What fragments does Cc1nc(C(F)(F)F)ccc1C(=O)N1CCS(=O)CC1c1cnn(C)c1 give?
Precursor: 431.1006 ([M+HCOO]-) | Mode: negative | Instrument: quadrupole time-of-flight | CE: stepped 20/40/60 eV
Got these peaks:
mass/charge | rel. int. | ion
:--- | :--- | :---
431.0996 | 100 | 
160.0375 | 46 | C7H5F3N-
309.0970 | 35 | C14H12F3N4O-
204.0268 | 19 | 
367.0829 | 7 | C16H14F3N4OS-
105.0451 | 4 | C6H5N2-
333.0987 | 3 | 
CCS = 192.9
